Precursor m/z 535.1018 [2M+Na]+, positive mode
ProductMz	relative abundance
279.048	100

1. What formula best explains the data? C10H7F3N4O
2. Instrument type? Bruker timsTOF Pro 2
3. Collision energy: 20 eV
